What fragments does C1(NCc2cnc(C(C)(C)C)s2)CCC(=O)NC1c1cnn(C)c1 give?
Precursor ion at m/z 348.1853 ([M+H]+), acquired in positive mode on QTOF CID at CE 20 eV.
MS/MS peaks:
+++ (> 30 %): 154.0693 / 348.1856
++ (5–30 %): 95.0605 / 156.0652 / 178.0981 / 194.1171 / 236.1223 / 248.0855 / 248.1217 / 265.1122 / 265.1489 / 331.1590
CCS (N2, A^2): 185.3
